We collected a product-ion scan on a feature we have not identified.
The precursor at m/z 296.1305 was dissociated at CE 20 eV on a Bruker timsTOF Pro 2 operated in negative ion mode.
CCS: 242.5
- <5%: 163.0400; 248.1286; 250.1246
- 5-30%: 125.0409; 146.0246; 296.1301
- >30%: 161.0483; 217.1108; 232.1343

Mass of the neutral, [M-H]- basis: 296.1305 + 1.0073 = 297.1378 Da
10 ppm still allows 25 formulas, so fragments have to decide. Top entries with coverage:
C15H20FNO4 +0.5 ppm, 100%
C18H19NO3 +4.3 ppm, 100%
C12H20N5O2P +7.8 ppm, 100%
No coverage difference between C15H20FNO4 and C18H19NO3 was observed; formula = C15H20FNO4 (+0.5 ppm, RDBE 6).
Can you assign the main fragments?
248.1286 C14H18NO3-, loss of CHFO
232.1343 C14H18NO2-, loss of CHFO2
217.1108 C13H15NO2-, loss of C2H4FO2
161.0483 C9H7NO2-, loss of C6H12FO2
146.0246 C8H4NO2-, loss of C7H15FO2
125.0409 C7H6FO-, loss of C8H13NO3
Substructure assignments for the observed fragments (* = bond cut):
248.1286 *c1ccc(C(=O)N(CC(=O)O)CC(C)(C)C)c(*)c1
232.1343 *CN(CC(C)(C)C)C(=O)c1ccc(OC)cc1*
217.1108 *c1cc(OC)ccc1C(=O)N(*)CC(C)(C)C
125.0409 *c1ccc(OC)cc1F
The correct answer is 2-[N-(2,2-dimethylpropyl)-1-(2-fluoro-4-methoxyphenyl)formamido]acetic acid, C15H20FNO4, SMILES COc1ccc(C(=O)N(CC(=O)O)CC(C)(C)C)c(F)c1.
